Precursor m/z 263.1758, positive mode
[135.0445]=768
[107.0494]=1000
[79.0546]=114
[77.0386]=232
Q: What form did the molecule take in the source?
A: [M+H]+
Q: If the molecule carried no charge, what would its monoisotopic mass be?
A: 262.1681
Q: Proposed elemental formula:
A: C15H22N2O2
Q: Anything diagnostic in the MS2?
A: 77.0386 = phenyl
Q: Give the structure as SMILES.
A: Cc1ccc(O)cc1C(=O)N1CC(C)N(C)CC1C
Q: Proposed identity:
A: 4-methyl-3-(2,4,5-trimethylpiperazine-1-carbonyl)phenol
Q: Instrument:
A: Bruker timsTOF Pro 2
Q: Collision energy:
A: 40 eV
Q: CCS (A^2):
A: 164.1
